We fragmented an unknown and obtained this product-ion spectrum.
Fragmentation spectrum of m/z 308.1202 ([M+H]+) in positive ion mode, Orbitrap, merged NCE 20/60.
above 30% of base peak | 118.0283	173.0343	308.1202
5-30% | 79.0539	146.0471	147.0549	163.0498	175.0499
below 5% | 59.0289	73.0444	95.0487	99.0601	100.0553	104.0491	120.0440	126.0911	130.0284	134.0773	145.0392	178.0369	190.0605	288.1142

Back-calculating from [M+H]+, 308.1202 - 1.0073 yields a neutral mass of 307.1129 Da.
22 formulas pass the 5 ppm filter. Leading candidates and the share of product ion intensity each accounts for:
C15H15F2N3O2 -1.0 ppm, 99%
C18H14FN3O +2.7 ppm, 59%
C10H13N9O3 -3.9 ppm, 94%
C8H12F3N9O +4.0 ppm, 56%
Since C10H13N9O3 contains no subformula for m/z 100.0553, and C15H15F2N3O2 yields C5H7FN+, the latter is preferred.
Best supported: C15H15F2N3O2, mass error -1.0 ppm, RDBE 9.
Fragment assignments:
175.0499 C9H7N2O2+, loss of C6H9F2N
173.0343 C9H5N2O2+, loss of C6H11F2N
147.0549 C8H7N2O+, loss of C7H9F2NO
146.0471 C8H6N2O+, loss of C7H10F2NO
79.0539 C6H7+, loss of C9H9F2N3O2
Substructures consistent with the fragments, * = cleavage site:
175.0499 *C(=O)c1ccc2c(=O)[nH]cnc2c1
173.0343 *C(=O)c1ccc2c(=O)[nH]cnc2c1
147.0549 *c1ccc2c(=O)[nH]cnc2c1
146.0471 *c1ccc2c(=O)[nH]cnc2c1
Pretty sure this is O=C(c1ccc2c(=O)[nH]cnc2c1)N1CCC(C(F)F)CC1 - formula checks out as C15H15F2N3O2.
